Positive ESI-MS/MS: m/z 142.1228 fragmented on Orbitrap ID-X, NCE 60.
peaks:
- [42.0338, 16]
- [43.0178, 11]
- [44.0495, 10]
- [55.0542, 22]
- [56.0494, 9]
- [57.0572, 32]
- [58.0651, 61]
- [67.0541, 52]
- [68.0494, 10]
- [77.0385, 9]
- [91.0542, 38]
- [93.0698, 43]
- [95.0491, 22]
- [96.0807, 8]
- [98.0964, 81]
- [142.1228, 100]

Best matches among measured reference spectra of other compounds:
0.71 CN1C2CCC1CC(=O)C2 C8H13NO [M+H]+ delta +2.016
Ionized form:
[M+H]+
Possible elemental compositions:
C8H15NO (+1.1 ppm)
Which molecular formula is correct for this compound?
C8H15NO
Candidate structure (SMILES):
CN1C2CCC1CC(O)C2
Which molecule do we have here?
Tropine
